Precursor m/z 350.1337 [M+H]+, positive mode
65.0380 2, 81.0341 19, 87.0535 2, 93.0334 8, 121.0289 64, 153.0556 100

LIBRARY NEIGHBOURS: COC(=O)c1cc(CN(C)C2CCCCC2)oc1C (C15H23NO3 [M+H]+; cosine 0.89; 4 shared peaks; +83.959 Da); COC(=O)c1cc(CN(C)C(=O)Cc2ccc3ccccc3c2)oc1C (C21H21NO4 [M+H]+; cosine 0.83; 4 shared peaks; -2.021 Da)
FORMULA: C16H19N3O6
FRAGMENTS: 153.0556 C8H9O3+, 121.0289 C7H5O2+, 93.0334 C6H5O+, 81.0341 C5H5O+
SMILES: COC(=O)c1cc(CNC(=O)CNC(=O)NCc2ccco2)oc1C
NAME: methyl 5-{[2-({[(furan-2-yl)methyl]carbamoyl}amino)acetamido]methyl}-2-methylfuran-3-carboxylate
INSTRUMENT: Bruker timsTOF Pro 2
COLLISION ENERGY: stepped 20/40/60 eV
CCS: 190.0
